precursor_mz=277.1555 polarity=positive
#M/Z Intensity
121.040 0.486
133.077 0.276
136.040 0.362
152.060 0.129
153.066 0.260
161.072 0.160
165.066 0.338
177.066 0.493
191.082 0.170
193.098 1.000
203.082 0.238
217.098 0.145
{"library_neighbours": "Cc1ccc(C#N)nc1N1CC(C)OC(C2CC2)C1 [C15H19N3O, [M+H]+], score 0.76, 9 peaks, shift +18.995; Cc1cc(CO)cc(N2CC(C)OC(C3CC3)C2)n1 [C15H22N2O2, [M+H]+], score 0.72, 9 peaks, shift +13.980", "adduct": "[M+H]+", "formula": "C15H20N2O3", "precursor_ion": "C15H21N2O3+", "name": "methyl 6-(2-cyclopropyl-6-methylmorpholin-4-yl)pyridine-3-carboxylate", "smiles": "COC(=O)c1ccc(N2CC(C)OC(C3CC3)C2)nc1", "instrument": "Bruker timsTOF Pro 2", "collision_energy": "40 eV", "ccs": "170.0"}
